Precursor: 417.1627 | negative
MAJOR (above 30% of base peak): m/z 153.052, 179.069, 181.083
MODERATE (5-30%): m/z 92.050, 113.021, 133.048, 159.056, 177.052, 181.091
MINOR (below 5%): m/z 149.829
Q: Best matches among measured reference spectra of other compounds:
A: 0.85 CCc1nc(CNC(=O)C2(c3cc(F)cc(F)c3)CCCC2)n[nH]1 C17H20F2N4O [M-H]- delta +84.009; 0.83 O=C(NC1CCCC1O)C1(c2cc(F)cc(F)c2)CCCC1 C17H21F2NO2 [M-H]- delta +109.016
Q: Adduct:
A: [M+HCOO]-
Q: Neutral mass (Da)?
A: 372.1649
Q: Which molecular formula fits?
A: C21H22F2N2O2
Q: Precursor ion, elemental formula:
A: C22H23F2N2O4-
Q: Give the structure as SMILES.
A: Fc1cc(F)cc(C2(C(=O)NCc3ccc(NC(C)=O)cc3)CCCC2)c1
Q: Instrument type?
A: Bruker timsTOF Pro 2
Q: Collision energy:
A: 60 eV
Q: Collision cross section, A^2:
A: 274.4
